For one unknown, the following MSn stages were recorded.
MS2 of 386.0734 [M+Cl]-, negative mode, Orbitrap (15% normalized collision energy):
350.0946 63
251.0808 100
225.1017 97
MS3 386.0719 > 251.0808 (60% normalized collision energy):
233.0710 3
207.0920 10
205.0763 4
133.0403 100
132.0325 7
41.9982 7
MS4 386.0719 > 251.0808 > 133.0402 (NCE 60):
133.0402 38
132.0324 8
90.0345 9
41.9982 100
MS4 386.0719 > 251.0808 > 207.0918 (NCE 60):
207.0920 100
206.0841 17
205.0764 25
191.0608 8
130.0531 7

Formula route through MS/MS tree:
C19H17ClN3O2S- -(C4H6ClNS)-> C15H11N2O2- -(C8H6O)-> C7H5N2O-
C19H17ClN3O2S- -(C4H6ClNS)-> C15H11N2O2- -(CO2)-> C14H11N2-
- Anyone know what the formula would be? C19H17N3O2S
- Output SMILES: Cc1ccccc1C(=O)Nc1ccccc1NC(=O)Nc1cccs1
